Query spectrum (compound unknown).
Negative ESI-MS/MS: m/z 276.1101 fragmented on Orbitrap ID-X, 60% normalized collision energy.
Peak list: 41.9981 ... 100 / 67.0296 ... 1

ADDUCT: [M-H]-
FORMULA: C12H15N5O3
SMILES: O=C(Cc1ccn[nH]1)N1CCC(c2n[nH]c(=O)o2)CC1
